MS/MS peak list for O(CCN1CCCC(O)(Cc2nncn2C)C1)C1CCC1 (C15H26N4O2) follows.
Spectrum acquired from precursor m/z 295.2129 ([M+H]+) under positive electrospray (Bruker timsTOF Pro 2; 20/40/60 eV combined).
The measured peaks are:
{295.2140; 100 (C15H27N4O2+) / 198.1495; 46 (C11H20NO2+) / 126.0922; 25 (C7H12NO+) / 194.1550; 20 (C12H20NO+) / 277.2032; 8 (C15H25N4O+) / 144.1028; 4 (C7H14NO2+) / 96.0814; 3 (C6H10N+) / 152.1187; 3 (C8H14N3+) / 128.1076; 2 (C7H14NO+) / 180.1388; 2 (C11H18NO+) / 166.1239; 2 (C10H16NO+) / 241.1669; 2 (C11H21N4O2+) / 223.1562; 2 (C11H19N4O+)}
